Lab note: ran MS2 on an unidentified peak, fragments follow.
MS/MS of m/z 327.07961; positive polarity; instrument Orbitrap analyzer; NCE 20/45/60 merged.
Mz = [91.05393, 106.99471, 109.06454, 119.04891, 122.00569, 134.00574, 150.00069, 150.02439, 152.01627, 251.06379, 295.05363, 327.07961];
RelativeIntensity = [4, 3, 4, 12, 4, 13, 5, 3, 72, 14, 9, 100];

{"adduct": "[M+H]+", "fragments": "295.05363 C16H11N2O2S+; 251.06379 C15H11N2S+; 152.01627 C7H6NOS+; 134.00574 C7H4NS+; 119.04891 C8H7O+", "formula": "C17H14N2O3S", "groups": "ester, amide, methoxy, benzene ring, pyridine, thiophene", "smiles": "COC(=O)c1sc2ncccc2c1NC(=O)c1cccc(C)c1", "name": "METHYL 3-(3-METHYLBENZAMIDO)THIENO[2,3-B]PYRIDINE-2-CARBOXYLATE"}
